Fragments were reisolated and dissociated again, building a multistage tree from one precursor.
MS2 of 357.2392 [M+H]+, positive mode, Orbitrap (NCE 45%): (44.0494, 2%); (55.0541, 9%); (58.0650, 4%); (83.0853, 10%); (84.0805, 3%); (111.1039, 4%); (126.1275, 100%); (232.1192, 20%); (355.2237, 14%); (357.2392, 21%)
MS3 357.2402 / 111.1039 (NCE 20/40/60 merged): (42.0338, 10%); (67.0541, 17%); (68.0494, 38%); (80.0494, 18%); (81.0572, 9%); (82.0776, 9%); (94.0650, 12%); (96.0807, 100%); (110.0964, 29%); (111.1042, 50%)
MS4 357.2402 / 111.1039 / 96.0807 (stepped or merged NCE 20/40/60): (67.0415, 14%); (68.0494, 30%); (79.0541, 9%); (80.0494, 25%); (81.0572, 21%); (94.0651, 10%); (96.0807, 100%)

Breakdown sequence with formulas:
C19H29N6O+, minus C12H16N5O gives C7H13N+, minus CH3 gives C6H10N+
- Formula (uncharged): C19H28N6O
- Resolved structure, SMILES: CCOc1ccc(Nc2nc(N)nc(CN3CC(C)CC(C)C3)n2)cc1
